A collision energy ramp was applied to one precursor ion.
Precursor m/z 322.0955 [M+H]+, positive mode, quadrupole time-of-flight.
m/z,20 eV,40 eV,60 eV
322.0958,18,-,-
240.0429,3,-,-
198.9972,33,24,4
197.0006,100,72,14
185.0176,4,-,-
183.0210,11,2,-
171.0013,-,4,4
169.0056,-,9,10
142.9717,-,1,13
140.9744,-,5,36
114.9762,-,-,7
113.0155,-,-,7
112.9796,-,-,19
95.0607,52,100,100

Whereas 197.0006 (C9H6ClO3+) is the most intense fragment under gentle conditions, 95.0607 (C5H7N2+) prevails under harsh ones.
1. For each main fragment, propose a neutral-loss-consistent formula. 197.0006 C9H6ClO3+; 183.0210 C9H8ClO2+; 140.9744 C6H2ClO2+; 112.9796 C5H2ClO+; 95.0607 C5H7N2+
2. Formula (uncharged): C15H16ClN3O3
3. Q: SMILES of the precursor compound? Cn1cc(CN(C)C(=O)c2cc(Cl)c3c(c2)OCCO3)cn1
